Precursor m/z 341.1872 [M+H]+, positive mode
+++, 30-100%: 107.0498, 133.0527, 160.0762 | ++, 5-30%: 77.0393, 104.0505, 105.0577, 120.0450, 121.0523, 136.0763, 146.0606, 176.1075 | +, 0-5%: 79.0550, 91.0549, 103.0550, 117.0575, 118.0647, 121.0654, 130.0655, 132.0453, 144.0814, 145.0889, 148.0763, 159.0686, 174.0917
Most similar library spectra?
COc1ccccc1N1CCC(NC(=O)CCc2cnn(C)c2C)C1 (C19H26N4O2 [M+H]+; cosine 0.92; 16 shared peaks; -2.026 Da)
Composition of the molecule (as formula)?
C20H24N2O3
Q: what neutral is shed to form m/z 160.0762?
C10H15NO2
Annotated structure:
COc1ccccc1N1CCC(NC(=O)CCc2ccc(O)cc2)C1
Substance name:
3-(4-hydroxyphenyl)-N-[1-(2-methoxyphenyl)pyrrolidin-3-yl]propanamide
Instrument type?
Bruker timsTOF Pro 2
CE:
60 eV
